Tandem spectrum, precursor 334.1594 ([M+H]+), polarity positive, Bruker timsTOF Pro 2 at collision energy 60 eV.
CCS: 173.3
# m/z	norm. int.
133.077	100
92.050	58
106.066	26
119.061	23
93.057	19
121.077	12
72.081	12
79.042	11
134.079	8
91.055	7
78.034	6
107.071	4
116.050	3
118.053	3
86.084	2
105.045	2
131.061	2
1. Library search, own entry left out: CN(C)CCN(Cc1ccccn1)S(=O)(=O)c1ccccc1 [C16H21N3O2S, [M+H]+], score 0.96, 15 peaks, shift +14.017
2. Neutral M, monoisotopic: 333.1511
3. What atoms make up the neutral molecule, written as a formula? C17H23N3O2S
4. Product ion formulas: 133.077 C8H9N2+, 121.077 C7H9N2+, 119.061 C7H7N2+, 106.066 C7H8N+, 92.050 C6H6N+, 91.055 C7H7+, 79.042 C5H5N+, 72.081 C4H10N+
5. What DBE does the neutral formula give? 8
6. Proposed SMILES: Cc1ccc(S(=O)(=O)N(CCN(C)C)Cc2ccccn2)cc1
7. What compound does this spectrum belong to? N-[2-(dimethylamino)ethyl]-4-methyl-N-[(pyridin-2-yl)methyl]benzene-1-sulfonamide
